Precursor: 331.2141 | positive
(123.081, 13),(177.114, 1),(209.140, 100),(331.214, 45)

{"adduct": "[M+H]+", "neutral_mass": "330.2056", "candidate_formulas": "C11H26N10S (+1.7 ppm), C18H26N4O2 (+3.8 ppm), C13H26F4N4O (+7.7 ppm), C11H23FN10O (+8.4 ppm); 19 CHNOPSFCl formulas within 10 ppm", "formula": "C18H26N4O2", "rdbe": "8", "groups": "amide; methoxy; pyrrolidine", "smiles": "COC1CC(c2nc(C3CC3)n[nH]2)N(C(=O)C=C2CCCCC2)C1", "instrument": "Bruker timsTOF Pro 2", "collision_energy": "20 eV", "ccs": "184.8"}
